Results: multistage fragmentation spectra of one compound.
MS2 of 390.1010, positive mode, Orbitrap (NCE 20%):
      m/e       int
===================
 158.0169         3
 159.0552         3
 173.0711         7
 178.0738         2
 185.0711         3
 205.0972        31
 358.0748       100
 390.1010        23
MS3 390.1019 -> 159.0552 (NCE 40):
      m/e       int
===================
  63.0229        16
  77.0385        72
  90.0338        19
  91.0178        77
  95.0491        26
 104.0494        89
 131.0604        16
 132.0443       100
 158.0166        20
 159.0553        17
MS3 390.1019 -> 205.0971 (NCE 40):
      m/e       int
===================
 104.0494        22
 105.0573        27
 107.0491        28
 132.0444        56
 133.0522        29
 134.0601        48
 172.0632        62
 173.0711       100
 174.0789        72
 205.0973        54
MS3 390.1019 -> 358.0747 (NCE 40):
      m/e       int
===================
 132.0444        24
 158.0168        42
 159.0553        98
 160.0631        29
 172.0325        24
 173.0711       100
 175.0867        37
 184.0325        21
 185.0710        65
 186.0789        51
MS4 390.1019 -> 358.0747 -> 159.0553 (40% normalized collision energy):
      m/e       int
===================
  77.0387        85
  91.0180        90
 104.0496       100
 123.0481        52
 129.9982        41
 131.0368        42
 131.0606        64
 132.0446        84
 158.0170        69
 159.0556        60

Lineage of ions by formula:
C19H18ClFN3O3+ -(C10H11ClFNO2)-> C9H7N2O+
C19H18ClFN3O3+ -(C8H5ClFNO)-> C11H13N2O2+
C19H18ClFN3O3+ -(CH4O)-> C18H14ClFN3O2+ -(C9H7ClFNO)-> C9H7N2O+
{"adduct": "[M+H]+", "formula": "C19H17ClFN3O3", "smiles": "COCc1nc2cc(NC3CCN(c4ccc(F)c(Cl)c4)C3=O)ccc2o1", "name": "1-(3-chloro-4-fluorophenyl)-3-{[2-(methoxymethyl)-1,3-benzoxazol-5-yl]amino}pyrrolidin-2-one"}
